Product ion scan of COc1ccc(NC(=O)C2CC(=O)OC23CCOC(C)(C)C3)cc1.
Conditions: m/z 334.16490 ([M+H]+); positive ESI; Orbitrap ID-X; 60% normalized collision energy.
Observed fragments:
TALL, >30%: [79.05383,81.06953,107.08513,122.05965]
MEDIUM, 5-30%: [55.01761,67.05387,83.04872,91.05383,93.06946,95.04879,95.08514,105.06950,107.04864,109.06435,119.08521,121.10081,124.07526,149.09570]
